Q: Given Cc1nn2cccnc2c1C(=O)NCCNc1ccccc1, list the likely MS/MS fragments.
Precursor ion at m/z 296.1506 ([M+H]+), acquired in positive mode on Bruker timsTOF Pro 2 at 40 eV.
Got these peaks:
intense (>30%) | 159.0670 [C8H7N4+] 160.0509 [C8H6N3O+] 203.0938 [C10H11N4O+]
moderate (5-30%) | 105.0451 132.0560 [C7H6N3+]
faint (<5%) | 144.0434 [C9H6NO+]
